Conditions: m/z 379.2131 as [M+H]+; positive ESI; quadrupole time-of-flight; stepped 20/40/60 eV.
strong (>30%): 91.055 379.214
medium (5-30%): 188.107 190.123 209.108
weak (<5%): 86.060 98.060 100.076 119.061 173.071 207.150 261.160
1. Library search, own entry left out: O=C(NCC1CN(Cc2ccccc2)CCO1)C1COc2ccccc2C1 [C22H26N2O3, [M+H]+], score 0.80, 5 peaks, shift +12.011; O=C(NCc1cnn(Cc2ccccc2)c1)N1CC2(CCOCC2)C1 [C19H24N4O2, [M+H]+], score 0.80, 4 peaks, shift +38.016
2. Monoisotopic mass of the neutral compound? 378.2056
3. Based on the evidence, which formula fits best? C22H26N4O2
4. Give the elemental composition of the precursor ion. C22H27N4O2+
5. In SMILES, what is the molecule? O=C(CCn1cnc2ccccc21)NCC1CN(Cc2ccccc2)CCO1
